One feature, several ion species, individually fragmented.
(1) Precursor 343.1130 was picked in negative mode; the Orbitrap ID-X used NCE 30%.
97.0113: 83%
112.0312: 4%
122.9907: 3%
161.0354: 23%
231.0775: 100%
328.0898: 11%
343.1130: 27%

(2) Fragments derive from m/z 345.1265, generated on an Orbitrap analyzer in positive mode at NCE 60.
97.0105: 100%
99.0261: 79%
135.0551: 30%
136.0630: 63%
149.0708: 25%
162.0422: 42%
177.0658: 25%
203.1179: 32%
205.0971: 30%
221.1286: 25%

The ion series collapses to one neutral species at 344.1203 from 343.1130 as [M-H]-; 344.1192 from 345.1265 as [M+H]+.
Q: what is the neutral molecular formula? C18H20N2O3S
Product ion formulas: from the [M-H]- precursor, 328.0898 C17H16N2O3S-; 231.0775 C12H11N2O3-; 161.0354 C8H5N2O2-; 122.9907 C6H3OS-; 97.0113 C5H5S-
Elucidated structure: CN1C(=O)C(C)(C)COc2ccc(NC(=O)Cc3cccs3)cc21
